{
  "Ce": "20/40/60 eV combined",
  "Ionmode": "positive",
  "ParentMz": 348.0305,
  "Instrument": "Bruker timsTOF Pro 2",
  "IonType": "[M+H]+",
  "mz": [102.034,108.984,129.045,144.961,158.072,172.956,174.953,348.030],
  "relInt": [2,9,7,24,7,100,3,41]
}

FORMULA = C16H11Cl2N3O2
GROUPS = ester; aniline nitrogen; benzene ring; pyrimidine; aryl chloride
SMILES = Nc1nc(COC(=O)c2c(Cl)cccc2Cl)nc2ccccc12
